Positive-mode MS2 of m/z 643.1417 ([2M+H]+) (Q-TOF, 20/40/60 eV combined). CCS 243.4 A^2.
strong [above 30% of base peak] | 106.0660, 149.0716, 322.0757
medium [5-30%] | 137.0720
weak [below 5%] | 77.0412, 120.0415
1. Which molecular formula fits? C15H13ClFN3O2
2. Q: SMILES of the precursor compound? NC(=O)Nc1ccc(CNC(=O)c2ccc(F)cc2Cl)cc1
